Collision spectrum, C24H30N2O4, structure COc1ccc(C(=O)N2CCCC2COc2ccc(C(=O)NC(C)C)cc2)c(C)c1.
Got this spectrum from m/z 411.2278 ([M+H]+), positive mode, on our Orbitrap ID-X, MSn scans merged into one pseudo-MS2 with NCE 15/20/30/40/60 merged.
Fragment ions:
411.2267 7 C24H31N2O4+
232.1332 100 C14H18NO2+
149.0595 62 C9H9O2+
121.0646 27 C8H9O+
95.0490 3 C6H7O+
91.0541 16 C7H7+
78.0463 12 C6H6+
77.0384 4 C6H5+
65.0385 8 C5H5+
